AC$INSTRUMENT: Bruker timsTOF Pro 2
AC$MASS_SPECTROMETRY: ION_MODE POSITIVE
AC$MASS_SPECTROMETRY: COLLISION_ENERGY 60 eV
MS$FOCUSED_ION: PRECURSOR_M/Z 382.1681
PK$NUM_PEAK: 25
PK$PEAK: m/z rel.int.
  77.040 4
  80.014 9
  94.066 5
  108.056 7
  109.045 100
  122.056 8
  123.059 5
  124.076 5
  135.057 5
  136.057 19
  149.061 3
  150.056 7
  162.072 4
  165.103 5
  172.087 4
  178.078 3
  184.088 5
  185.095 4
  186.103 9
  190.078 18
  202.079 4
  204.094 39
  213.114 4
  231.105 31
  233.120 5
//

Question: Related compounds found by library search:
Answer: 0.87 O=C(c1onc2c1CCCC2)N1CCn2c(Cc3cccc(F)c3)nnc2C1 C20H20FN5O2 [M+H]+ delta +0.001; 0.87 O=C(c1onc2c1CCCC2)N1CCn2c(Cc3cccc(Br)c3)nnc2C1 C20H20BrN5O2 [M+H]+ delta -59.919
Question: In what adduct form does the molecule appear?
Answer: [M+H]+
Question: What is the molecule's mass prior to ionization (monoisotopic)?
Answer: 381.1601
Question: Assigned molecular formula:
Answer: C20H20FN5O2
Question: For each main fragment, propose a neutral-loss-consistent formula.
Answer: 231.105 C12H12FN4+; 204.094 C11H11FN3+; 109.045 C7H6F+
Question: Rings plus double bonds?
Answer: 13
Question: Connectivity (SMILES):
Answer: C1c2nnc(Cc3ccccc3F)n2CCN1C(=O)c1onc2c1CCCC2
